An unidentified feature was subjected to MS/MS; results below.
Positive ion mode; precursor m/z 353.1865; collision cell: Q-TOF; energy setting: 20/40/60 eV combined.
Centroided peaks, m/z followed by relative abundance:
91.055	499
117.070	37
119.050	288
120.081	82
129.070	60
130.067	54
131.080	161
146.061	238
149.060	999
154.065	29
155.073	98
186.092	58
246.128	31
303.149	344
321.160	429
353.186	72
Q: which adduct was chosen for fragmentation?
[M+H]+
What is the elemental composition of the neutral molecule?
C21H24N2O3
Canonical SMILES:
COCc1ccccc1C(=O)NCC1CC(=O)N(C)C1c1ccccc1
What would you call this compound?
2-(methoxymethyl)-N-{[(2R,3S)-1-methyl-5-oxo-2-phenylpyrrolidin-3-yl]methyl}benzamide
